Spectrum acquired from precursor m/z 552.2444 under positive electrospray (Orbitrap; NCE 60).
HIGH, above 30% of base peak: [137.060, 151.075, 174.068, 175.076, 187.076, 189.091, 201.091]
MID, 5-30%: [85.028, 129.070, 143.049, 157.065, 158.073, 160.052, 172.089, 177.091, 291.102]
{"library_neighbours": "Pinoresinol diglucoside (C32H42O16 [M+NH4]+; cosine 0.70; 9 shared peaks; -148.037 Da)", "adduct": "[M+NH4]+", "candidate_formulas": "C27H34O11 (+0.9 ppm), C27H38Cl2F2O4 (-1.8 ppm), C27H33F2N2O5P (+2.0 ppm), C22H34F4O10 (+3.3 ppm), C18H39N4O10PS (-3.5 ppm); 214 CHNOPSFCl formulas within 5 ppm", "formula": "C27H34O11", "smiles": "COc1ccc(C2OCC3C(c4ccc(OC5OC(CO)C(O)C(O)C5O)c(OC)c4)OCC23)cc1OC", "name": "Phillyrin", "main_family": "Oleaceae"}
